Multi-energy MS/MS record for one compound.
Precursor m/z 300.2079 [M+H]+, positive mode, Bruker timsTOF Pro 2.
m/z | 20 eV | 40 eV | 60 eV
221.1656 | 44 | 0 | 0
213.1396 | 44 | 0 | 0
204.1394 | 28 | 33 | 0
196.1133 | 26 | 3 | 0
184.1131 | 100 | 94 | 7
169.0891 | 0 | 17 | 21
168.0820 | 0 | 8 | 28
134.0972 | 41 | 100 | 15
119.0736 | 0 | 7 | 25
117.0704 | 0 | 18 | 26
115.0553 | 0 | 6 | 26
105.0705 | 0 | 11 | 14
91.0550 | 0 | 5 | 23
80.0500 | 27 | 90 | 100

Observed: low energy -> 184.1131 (C13H14N+) base peak; high energy -> 80.0500 (C5H6N+) base peak.
Composition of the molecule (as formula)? C18H25N3O. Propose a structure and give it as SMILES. N1(C(CNCc2cc[nH]c2)c2cccc(C)c2)CCOCC1.
